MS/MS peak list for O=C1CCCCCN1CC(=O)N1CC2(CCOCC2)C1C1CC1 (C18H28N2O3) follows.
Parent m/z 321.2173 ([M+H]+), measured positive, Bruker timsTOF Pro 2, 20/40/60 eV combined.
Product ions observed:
{"peakList": [[98.0967, 54, "C6H12N+"], [126.0917, 70, "C7H12NO+"], [154.0867, 100, "C8H12NO2+"], [321.2179, 10, "C18H29N2O3+"]]}
CCS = 177.0
